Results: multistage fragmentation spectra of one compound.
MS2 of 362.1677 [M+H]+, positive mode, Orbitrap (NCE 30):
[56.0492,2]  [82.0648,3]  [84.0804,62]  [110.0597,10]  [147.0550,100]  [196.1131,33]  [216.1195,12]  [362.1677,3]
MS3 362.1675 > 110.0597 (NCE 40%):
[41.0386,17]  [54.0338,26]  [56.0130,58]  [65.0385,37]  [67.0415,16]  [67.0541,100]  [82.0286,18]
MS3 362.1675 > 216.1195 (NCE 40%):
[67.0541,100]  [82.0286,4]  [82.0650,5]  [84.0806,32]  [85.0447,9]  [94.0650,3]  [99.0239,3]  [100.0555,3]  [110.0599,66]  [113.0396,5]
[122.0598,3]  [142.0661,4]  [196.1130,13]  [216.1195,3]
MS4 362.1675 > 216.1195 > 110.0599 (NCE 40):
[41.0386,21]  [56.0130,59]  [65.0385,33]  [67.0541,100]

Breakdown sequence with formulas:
C19H22F2N3O2+ -(C13H14F2N2O)-> C6H8NO+
C19H22F2N3O2+ -(C8H6N2O)-> C11H16F2NO+ -(C5H8F2)-> C6H8NO+
- Composition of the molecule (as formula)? C19H21F2N3O2
- Structure, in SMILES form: O=C(CC1CC(F)(F)C1)N1CCC(n2cnc3ccccc3c2=O)CC1
